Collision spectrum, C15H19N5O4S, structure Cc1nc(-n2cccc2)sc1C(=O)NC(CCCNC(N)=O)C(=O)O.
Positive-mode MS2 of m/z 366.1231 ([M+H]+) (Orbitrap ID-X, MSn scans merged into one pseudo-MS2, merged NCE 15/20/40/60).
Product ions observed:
44.9793 = 28
54.0338 = 4
65.0384 = 4
68.9792 = 3
70.0650 = 7
70.9949 = 51
78.0337 = 4
79.0211 = 4
92.0368 = 4
92.0494 = 3
93.0447 = 7
94.9949 = 4
110.0059 = 3
113.0709 = 4
119.0603 = 23
122.0058 = 50
163.0324 = 67
165.0482 = 3
191.0274 = 100
349.0962 = 35
